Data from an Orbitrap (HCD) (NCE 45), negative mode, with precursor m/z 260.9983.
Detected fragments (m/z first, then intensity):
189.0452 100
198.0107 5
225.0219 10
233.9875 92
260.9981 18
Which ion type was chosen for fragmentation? [M-H]-. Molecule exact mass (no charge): 262.0065. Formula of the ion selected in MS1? C13H7Cl2N2-. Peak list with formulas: 233.9875 C12H6Cl2N-, 225.0219 C13H6ClN2-, 189.0452 C13H5N2-. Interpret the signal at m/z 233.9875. C12H6Cl2N-. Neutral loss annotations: CHN (hydrogen cyanide) to 233.9875; ClH (hydrogen chloride) to 225.0219. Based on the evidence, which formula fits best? C13H8Cl2N2. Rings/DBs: 10. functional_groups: nitrile, benzene ring, aryl chloride. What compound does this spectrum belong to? ANI-7. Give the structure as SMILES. N#CC(=Cc1ccc[nH]1)c1ccc(Cl)c(Cl)c1.
